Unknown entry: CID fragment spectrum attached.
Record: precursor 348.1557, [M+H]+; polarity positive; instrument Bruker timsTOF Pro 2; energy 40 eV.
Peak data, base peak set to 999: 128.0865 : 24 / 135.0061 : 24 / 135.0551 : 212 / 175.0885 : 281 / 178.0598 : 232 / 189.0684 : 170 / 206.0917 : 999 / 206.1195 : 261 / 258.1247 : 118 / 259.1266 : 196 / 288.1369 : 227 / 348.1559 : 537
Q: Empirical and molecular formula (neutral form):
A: C17H21N3O5
Q: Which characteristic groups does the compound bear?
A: carboxylic acid, amide, benzene ring, imidazole
Q: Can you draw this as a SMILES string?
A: CCn1c(=O)[nH]c2ccc(C(=O)NC3(CC(=O)O)CCOCC3)cc21
Q: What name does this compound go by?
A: 2-[4-(3-ethyl-2-oxo-2,3-dihydro-1H-1,3-benzodiazole-5-amido)oxan-4-yl]acetic acid
